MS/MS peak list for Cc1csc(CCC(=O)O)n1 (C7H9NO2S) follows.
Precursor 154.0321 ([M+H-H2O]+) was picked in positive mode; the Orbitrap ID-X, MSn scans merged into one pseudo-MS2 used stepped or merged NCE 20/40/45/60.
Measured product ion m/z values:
(42.0338,3.2)  (44.9792,18.9)  (54.0336,2.3)  (68.0493,6.9)  (70.9949,18.7)  (72.0026,31.7)  (73.0103,16.1)  (85.0104,4.6)  (112.0214,52.3)  (126.0370,27.1)  (154.0321,100.0)
